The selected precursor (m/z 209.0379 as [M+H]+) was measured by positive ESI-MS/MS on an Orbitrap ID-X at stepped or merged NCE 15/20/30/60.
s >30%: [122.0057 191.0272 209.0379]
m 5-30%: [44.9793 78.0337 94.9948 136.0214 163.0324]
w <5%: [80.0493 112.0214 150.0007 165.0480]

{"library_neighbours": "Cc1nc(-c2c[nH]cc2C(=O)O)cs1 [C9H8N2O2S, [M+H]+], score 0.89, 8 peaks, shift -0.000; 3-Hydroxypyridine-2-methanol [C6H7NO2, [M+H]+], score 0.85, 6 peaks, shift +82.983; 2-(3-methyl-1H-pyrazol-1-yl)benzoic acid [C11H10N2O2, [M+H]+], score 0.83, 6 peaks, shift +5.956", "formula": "C9H8N2O2S", "smiles": "Cc1nc(-c2c[nH]c(C(=O)O)c2)cs1"}
